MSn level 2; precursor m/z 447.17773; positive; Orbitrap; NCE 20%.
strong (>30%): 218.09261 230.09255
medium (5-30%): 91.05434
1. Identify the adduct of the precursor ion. [M+H]+
2. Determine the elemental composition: C23H22N6O4
3. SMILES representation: Nc1c(Cc2c(N)n(Cc3ccccc3)c(=O)[nH]c2=O)c(=O)[nH]c(=O)n1Cc1ccccc1
